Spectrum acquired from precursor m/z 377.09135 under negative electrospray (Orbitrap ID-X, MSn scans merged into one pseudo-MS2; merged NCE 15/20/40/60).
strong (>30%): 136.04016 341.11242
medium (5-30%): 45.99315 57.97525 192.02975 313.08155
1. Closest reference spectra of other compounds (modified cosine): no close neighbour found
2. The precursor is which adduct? [M+Cl]-
3. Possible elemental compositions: C17H24FO2PS (+0.2 ppm), C18H18N2O5 (+1.1 ppm), C11H16ClFN10 (-3.6 ppm); 35 CHNOPSFCl formulas within 5 ppm
4. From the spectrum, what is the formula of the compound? C18H18N2O5
5. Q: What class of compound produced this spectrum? Amino acids, peptides, and analogues
6. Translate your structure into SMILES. CCOC(=O)C(Cc1ccc([N+](=O)[O-])cc1)NC(=O)c1ccccc1
